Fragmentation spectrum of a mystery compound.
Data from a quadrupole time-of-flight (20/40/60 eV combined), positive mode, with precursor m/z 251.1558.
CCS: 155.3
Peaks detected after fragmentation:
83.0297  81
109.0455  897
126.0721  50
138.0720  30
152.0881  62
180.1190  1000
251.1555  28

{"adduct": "[M+H]+", "formula": "C14H19FN2O", "smiles": "CC(N)C(=O)N(Cc1ccccc1F)C1CCC1", "name": "(2R)-2-amino-N-cyclobutyl-N-[(2-fluorophenyl)methyl]propanamide"}
